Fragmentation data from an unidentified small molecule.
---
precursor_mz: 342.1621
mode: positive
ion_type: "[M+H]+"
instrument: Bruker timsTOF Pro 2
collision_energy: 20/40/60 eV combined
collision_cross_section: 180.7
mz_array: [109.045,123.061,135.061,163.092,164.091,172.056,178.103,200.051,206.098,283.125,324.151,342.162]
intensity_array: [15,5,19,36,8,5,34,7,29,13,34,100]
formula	C19H20FN3O2
smiles	C(=O)(c1ccc(C(=O)NC)nc1)N1CCC(C)C1c1cccc(F)c1
